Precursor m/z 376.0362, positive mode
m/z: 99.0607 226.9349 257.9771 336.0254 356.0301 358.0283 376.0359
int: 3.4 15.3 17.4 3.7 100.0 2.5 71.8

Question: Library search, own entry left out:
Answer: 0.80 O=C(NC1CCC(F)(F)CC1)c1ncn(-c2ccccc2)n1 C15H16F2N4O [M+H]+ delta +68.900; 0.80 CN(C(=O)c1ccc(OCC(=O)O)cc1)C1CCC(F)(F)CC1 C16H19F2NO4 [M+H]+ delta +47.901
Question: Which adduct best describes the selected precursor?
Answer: [M+H]+
Question: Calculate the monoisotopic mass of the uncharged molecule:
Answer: 375.0282
Question: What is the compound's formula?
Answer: C15H16BrF2NO3
Question: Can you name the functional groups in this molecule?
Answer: carboxylic acid; amide; benzene ring; aryl bromide
Question: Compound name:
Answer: 3-bromo-5-[(4,4-difluorocyclohexyl)(methyl)carbamoyl]benzoic acid
Question: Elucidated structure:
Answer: CN(C(=O)c1cc(Br)cc(C(=O)O)c1)C1CCC(F)(F)CC1
Question: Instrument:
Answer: Bruker timsTOF Pro 2
Question: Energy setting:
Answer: 20 eV
Question: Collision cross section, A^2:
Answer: 179.2
